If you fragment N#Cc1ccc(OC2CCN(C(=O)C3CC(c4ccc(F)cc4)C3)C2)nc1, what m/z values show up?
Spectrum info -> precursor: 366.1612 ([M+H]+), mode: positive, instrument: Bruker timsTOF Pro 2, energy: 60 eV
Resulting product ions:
strong (>30%): 109.0452 [C7H6F+]
medium (5-30%): 70.0657 [C4H8N+] 103.0295 [C6H3N2+] 121.0423 128.0621 129.0700 [C10H9+] 133.0452 [C9H6F+] 134.0528 [C9H7F+] 147.0607 [C10H8F+] 149.0764 [C10H10F+]
weak (<5%): 83.0296 124.0759 [C7H10NO+] 127.0545 [C10H7+]
Collision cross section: 198.1
